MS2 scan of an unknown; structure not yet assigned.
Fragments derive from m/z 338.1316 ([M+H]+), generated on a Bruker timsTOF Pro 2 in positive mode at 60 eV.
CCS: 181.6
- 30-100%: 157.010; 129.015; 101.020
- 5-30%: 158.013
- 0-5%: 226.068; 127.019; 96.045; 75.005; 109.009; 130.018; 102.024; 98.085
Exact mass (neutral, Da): 337.1238. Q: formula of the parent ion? C16H18F2N3O3+. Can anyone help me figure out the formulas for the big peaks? 157.010 C7H3F2O2+, 129.015 C6H3F2O+, 101.020 C5H3F2+. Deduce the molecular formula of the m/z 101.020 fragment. C5H3F2+. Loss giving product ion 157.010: C9H15N3O. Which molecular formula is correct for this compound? C16H17F2N3O3. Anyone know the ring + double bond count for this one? 9. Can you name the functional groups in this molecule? amide; phenol; tertiary amine; benzene ring; piperazine; aryl fluoride. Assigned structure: Cc1cc(CN2CCN(C(=O)c3c(F)ccc(O)c3F)CC2)on1.
